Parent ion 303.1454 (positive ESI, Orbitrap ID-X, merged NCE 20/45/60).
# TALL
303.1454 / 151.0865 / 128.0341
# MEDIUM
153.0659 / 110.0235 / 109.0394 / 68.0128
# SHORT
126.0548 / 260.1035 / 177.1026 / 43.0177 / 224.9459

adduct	[M+H]+
candidate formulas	C15H18N4O3 (+0.8 ppm), C8H24ClN6O2P (-1.9 ppm), C10H19ClN8O (+3.6 ppm); 16 CHNOPSFCl formulas within 5 ppm
formula	C15H18N4O3
fragments	153.0659 C7H9N2O2+; 151.0865 C8H11N2O+; 110.0235 C5H4NO2+; 109.0394 C5H5N2O+; 68.0128 C3H2NO+
groups	amide; methoxy; pyridine; piperazine
smiles	COc1ccnc(N2CCN(C(=O)c3ncoc3C)CC2)c1
name	1-(4-methoxypyridin-2-yl)-4-(5-methyl-1,3-oxazole-4-carbonyl)piperazine
